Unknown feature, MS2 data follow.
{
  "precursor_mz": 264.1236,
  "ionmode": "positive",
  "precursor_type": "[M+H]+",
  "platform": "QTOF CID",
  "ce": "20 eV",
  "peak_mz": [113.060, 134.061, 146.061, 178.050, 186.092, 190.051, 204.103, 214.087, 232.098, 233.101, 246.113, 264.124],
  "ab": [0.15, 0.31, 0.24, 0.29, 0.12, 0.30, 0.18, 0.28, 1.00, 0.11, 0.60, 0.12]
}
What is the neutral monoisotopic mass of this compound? 263.1158. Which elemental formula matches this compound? C14H17NO4. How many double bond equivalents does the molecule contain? 7. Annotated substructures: carboxylic acid, amide, methoxy, benzene ring. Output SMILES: COC1CC(C(=O)Nc2ccc(C)c(C(=O)O)c2)C1.
